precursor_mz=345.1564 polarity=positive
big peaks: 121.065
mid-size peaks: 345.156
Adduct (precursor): [M+H]+. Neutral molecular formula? C17H20N4O4. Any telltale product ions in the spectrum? 121.065 = methoxybenzyl. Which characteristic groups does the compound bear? carboxylic acid, methoxy, urea, benzene ring, pyrrolidine, pyrazole. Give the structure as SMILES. COc1ccc(Cn2ccc(NC(=O)N3CCC(C(=O)O)C3)n2)cc1. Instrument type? Bruker timsTOF Pro 2. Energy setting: 20 eV. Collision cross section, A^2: 186.9.
